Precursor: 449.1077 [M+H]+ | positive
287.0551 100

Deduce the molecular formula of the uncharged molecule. C21H20O11. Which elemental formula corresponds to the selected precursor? C21H21O11+. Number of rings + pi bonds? 12. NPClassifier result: Shikimates and Phenylpropanoids; Flavonoids; Flavonols. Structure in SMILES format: C1(O)C(O)C(CO)OC(Oc2cc(O)c3c(=O)c(O)c(-c4ccc(O)cc4)oc3c2)C1O. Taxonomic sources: Sedum sarmentosum, Maclura pomifera, Maclura cochinchinensis and others. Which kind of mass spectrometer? Orbitrap ID-X. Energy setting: NCE 30%.
